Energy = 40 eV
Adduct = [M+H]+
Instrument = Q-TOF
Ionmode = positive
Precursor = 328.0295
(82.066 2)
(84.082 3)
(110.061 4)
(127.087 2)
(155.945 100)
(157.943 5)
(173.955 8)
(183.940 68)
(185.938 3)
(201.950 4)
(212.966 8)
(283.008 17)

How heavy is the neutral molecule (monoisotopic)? 327.0219. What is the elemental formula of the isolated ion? C12H15BrN3O3+. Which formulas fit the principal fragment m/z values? 283.008 C11H12BrN2O2+; 212.966 C7H6BrN2O+; 183.940 C6H3BrNO+; 155.945 C5H3BrN+; 110.061 C6H8NO+; 84.082 C5H10N+. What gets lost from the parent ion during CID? CH3NO (formamide (or NH3 + CO)) to 283.008. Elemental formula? C12H14BrN3O3. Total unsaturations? 7. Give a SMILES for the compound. C1N(C(=O)c2ccc(Br)cn2)CCCC1(O)C(N)=O.
